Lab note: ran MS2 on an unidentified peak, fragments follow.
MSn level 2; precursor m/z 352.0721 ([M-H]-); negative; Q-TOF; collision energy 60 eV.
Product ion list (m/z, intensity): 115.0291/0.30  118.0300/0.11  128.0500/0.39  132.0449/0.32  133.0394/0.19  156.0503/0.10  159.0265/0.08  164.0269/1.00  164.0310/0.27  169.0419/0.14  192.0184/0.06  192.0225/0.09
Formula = C16H12ClN7O
Groups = amide, benzene ring, aryl chloride
Smiles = Cc1c(C(=O)Nc2ccc3[nH]nnc3c2)nnn1-c1ccccc1Cl
Name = N-(1H-1,2,3-benzotriazol-5-yl)-1-(2-chlorophenyl)-5-methyl-1H-1,2,3-triazole-4-carboxamide
